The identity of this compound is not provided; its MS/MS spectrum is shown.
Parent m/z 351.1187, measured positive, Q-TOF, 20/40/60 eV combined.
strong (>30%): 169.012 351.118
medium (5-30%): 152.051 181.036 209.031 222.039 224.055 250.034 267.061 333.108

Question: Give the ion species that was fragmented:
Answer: [M+H]+
Question: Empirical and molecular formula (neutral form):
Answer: C17H19FN2O3S
Question: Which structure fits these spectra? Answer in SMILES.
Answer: COc1ccc(-c2nc(C)c(C(=O)NCC(O)C3CC3)s2)c(F)c1
Question: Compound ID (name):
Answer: N-(2-cyclopropyl-2-hydroxyethyl)-2-(2-fluoro-4-methoxyphenyl)-4-methyl-1,3-thiazole-5-carboxamide
